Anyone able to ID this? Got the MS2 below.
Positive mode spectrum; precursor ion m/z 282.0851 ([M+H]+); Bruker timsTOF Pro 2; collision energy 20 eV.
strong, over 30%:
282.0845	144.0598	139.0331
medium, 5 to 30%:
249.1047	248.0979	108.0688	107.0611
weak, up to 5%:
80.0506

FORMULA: C11H15N5S2
SMILES: CCCNc1nnc(SCc2cccc(N)n2)s1
